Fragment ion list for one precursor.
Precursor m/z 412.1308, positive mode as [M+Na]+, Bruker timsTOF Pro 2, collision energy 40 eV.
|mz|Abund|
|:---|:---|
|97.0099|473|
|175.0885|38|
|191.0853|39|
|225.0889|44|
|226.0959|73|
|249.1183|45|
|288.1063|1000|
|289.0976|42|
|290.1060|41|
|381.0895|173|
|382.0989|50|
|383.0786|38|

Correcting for [M+Na]+, the parent compound comes out at 412.1308 - 22.9892 = 389.1416 Da.
Formula: C19H23N3O4S, +1.7 ppm, RDBE 10 (one of 111 candidates at 10 ppm).
Major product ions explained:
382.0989 C18H19N2NaO4S+, loss of CH4N
381.0895 C18H18N2NaO4S+, loss of methylamine (CH5N)
288.1063 C16H18NO2S+, loss of C3H5N2NaO2
97.0099 C5H5S+, loss of C14H18N3NaO4
Product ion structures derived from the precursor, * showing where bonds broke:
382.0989 *C(=O)NC(=O)CN1CCc2cc(OC)c(OC)cc2C1c1cccs1
381.0895 *C(=O)NC(=O)CN1CCc2cc(OC)c(OC)cc2C1c1cccs1
288.1063 *CN1CCc2cc(OC)c(OC)cc2C1c1cccs1
97.0099 *C(*)c1cccs1
The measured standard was 1-{2-[6,7-dimethoxy-1-(thiophen-2-yl)-1,2,3,4-tetrahydroisoquinolin-2-yl]acetyl}-3-methylurea (C19H23N3O4S), SMILES CNC(=O)NC(=O)CN1CCc2cc(OC)c(OC)cc2C1c1cccs1.
